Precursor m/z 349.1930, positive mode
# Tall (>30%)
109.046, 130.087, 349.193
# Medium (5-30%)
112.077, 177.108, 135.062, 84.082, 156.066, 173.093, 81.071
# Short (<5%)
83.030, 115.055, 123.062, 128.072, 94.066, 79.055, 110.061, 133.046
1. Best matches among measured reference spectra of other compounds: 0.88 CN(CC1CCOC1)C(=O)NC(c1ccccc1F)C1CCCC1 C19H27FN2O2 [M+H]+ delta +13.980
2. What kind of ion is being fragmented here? [M+H]+
3. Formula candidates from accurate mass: C21H29ClO2 (+0.3 ppm), C20H29O3P (+0.8 ppm), C19H25FN2O3 (+2.3 ppm), C17H27F3N2S (+2.9 ppm), C14H25F5N2O2 (+6.0 ppm); 40 CHNOPSFCl formulas within 10 ppm
4. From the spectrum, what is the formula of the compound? C19H25FN2O3
5. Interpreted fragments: 177.108 C12H14F+; 135.062 C9H8F+; 130.087 C6H12NO2+; 112.077 C6H10NO+; 109.046 C7H6F+
6. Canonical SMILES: C1CCC(C(NC(=O)N2CCC(C(=O)O)CC2)c2cccc(F)c2)C1
7. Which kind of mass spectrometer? Bruker timsTOF Pro 2
8. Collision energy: stepped 20/40/60 eV
9. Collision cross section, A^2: 185.7
